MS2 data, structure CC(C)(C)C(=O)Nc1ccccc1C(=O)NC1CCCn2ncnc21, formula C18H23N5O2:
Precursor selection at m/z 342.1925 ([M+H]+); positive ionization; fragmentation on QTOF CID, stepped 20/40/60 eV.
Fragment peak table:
abundant, > 30 %: 139.0990 [C6H11N4+] 204.1032 [C12H14NO2+]
less abundant, 5–30 %: 120.0458 [C7H6NO+] 122.0725 [C6H8N3+] 342.1935 [C18H24N5O2+]
low abundance, ≤ 5 %: 92.0506 [C6H6N+] 160.1136 [C11H14N+]
